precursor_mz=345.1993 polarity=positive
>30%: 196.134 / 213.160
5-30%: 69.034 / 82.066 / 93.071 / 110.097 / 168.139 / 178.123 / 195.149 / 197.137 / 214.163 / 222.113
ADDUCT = [M+H]+
FORMULA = C17H26F2N2O3
PRECURSOR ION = C17H27F2N2O3+
FRAGMENTS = 213.160 C11H21N2O2+; 195.149 C11H19N2O+; 110.097 C7H12N+
GROUPS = amide; piperidine
SMILES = NC(=O)C1CCOC1CC1CCN(C(=O)CC2CC(F)(F)C2)CC1
NAME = (2R,3R)-2-({1-[2-(3,3-difluorocyclobutyl)acetyl]piperidin-4-yl}methyl)oxolane-3-carboxamide
INSTRUMENT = Bruker timsTOF Pro 2
COLLISION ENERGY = 40 eV
CCS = 176.6
